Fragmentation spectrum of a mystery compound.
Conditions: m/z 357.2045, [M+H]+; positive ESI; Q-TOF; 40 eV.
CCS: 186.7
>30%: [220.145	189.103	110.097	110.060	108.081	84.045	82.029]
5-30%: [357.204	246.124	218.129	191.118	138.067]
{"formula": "C18H24N6O2", "groups": "amide, pyrrolidine", "smiles": "CCn1nnc(C)c1C(=O)N1CC2CCCC2(c2nnc(C3CC3)o2)C1"}
